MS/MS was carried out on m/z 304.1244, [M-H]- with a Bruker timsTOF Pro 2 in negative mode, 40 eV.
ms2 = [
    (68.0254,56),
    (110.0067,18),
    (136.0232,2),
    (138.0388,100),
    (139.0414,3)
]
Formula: C14H19N5OS
Smiles: CC(NC(=O)CCn1cncn1)c1nc2c(s1)CCCC2
